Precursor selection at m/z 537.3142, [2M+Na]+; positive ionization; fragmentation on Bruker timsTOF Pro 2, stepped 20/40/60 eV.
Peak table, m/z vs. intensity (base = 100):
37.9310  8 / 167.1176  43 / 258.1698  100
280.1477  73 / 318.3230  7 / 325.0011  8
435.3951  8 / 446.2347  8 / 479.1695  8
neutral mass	257.1627
formula	C13H23NO4
